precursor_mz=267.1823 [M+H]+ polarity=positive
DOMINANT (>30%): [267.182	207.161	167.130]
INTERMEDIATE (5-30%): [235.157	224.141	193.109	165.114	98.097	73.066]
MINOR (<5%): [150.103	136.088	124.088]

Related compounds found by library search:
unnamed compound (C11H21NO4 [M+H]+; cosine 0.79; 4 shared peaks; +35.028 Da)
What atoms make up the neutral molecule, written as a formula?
C13H22N4O2
What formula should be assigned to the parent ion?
C13H23N4O2+
Inferred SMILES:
CCC(OC)C(=O)N1CCN(c2cnn(C)c2)CC1
Which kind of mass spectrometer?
Bruker timsTOF Pro 2
Energy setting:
20 eV
Collision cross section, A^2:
165.1
